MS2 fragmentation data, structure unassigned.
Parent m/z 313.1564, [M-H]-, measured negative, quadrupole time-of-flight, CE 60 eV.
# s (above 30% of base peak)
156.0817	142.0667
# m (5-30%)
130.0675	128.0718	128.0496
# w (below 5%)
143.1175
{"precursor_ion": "C18H21N2O3-", "formula": "C18H22N2O3", "groups": "carboxylic acid, amide, benzene ring, indole, piperidine", "smiles": "Cn1cc(CCC(=O)N2CCCC(C(=O)O)C2)c2ccccc21"}
